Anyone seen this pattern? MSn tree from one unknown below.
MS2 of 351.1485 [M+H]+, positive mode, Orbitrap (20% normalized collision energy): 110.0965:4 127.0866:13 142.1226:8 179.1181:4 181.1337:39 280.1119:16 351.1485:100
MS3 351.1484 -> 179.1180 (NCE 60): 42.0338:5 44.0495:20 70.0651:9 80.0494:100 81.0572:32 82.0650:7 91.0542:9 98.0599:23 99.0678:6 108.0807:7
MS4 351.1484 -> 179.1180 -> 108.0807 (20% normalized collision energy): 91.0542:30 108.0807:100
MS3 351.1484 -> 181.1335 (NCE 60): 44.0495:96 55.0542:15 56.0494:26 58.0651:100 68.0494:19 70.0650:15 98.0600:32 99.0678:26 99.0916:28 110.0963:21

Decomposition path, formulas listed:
C16H23N4O3S+ -(C6H8N2O2S)-> C10H15N2O+ -(C3H5NO)-> C7H10N+
C16H23N4O3S+ -(C6H6N2O2S)-> C10H17N2O+
Formula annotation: C16H22N4O3S. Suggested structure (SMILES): CN1CCC(N2CCC(NC(=O)c3ccc(C(N)=O)s3)CC2)C1=O.
